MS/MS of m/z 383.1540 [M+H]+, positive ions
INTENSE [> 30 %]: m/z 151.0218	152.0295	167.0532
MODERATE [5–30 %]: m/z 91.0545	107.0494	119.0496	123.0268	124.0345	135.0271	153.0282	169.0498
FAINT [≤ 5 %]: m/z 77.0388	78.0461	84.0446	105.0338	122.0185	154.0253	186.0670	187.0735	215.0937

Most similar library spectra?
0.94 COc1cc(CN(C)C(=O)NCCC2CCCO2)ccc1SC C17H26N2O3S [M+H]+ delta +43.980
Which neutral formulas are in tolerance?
C20H22N4O2S (+1.0 ppm), C18H24FN2O4P (+2.5 ppm), C24H24ClFO (-8.5 ppm); 113 CHNOPSFCl formulas within 10 ppm
Elemental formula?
C20H22N4O2S
Output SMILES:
COc1cc(CN(C)c2ccc(-c3nc(C)cc(=O)[nH]3)cn2)ccc1SC
MS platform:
Bruker timsTOF Pro 2
Energy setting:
60 eV
CCS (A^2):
197.3
